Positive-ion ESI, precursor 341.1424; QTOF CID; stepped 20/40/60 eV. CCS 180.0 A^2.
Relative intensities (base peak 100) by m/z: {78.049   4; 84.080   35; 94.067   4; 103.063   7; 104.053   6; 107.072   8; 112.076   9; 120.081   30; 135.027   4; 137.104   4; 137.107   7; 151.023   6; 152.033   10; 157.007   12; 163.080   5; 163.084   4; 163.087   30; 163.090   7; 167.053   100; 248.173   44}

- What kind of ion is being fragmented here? [M+H]+
- Monoisotopic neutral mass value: 340.1347
- Proposed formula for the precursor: C15H19F2N4O3+
- Precursor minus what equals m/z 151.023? C7H16N3O3
- Deduce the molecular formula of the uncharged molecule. C15H18F2N4O3
- Ring/double-bond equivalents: 8
- Library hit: N-(2-{5-[(dimethylamino)methyl]-1,2,4-oxadiazol-3-yl}propan-2-yl)-3,5-difluoro-4-hydroxybenzamide
- Suggested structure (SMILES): CN(C)Cc1nc(C(C)(C)NC(=O)c2cc(F)c(O)c(F)c2)no1
